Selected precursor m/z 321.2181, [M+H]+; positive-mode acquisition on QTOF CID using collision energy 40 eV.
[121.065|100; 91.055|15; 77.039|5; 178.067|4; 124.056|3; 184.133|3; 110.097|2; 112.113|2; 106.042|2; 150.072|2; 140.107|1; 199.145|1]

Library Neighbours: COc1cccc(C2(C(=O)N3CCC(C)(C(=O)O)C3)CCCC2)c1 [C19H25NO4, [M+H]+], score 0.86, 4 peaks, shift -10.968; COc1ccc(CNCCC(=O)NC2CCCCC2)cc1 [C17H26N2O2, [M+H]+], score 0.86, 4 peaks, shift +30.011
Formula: C18H28N2O3
Smiles: COc1cccc(COC(C)C(=O)N2CCCC(C)C2CN)c1
